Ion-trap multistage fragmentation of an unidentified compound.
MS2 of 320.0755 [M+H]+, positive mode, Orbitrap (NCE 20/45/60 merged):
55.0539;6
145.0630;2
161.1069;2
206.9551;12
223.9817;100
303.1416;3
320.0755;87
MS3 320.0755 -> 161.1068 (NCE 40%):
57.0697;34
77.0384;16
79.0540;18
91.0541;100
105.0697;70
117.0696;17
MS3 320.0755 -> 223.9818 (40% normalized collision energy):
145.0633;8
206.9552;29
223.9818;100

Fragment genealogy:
C15H19BrN3+ -(C7H12)-> C8H7BrN3+
- Formula: C15H18BrN3
- What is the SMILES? c12cc(Br)ccc1ncnc2NC1CCCCCC1
